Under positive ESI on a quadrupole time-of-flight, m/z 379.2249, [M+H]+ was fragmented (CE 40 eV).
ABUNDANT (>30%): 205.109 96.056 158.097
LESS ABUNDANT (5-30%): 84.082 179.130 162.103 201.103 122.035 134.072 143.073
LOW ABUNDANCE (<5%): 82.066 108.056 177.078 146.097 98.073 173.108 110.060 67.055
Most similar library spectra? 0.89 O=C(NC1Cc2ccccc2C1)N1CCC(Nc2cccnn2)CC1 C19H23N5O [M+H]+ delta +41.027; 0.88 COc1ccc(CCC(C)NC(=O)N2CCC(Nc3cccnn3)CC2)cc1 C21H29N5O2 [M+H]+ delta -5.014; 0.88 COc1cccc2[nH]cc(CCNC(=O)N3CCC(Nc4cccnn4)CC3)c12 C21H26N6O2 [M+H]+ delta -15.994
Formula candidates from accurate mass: C19H35ClO5 (+0.9 ppm), C20H30F4O2 (-1.5 ppm), C21H26N6O (+2.2 ppm), C17H34N2O5S (-3.2 ppm), C23H35ClS (+7.5 ppm); 45 CHNOPSFCl formulas within 10 ppm
Candidate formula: C21H26N6O
Diagnostic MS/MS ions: 84.082 = tetrahydropyridinium (piperidine type)
Molecular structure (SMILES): O=C(NCCc1c[nH]c2cccc(C)c12)N1CCC(Nc2cccnn2)CC1
